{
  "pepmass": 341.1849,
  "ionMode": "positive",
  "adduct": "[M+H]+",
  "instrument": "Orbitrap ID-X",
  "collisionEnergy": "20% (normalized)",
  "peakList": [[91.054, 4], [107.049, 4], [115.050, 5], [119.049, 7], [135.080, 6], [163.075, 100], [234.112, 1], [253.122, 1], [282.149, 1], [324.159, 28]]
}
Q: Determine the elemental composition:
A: C20H24N2O3
Q: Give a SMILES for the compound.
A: CCCOc1ccccc1C(=O)N(CCC(N)=O)Cc1ccccc1
